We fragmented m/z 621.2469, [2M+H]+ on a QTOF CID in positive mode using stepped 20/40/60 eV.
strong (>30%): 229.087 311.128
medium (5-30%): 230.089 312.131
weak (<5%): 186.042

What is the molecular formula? C14H19ClN4O2
Annotate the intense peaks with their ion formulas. 186.042 C7H9ClN3O+
What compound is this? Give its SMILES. COc1ncc(Cl)c(N2CCN(C(=O)C3CC3C)CC2)n1
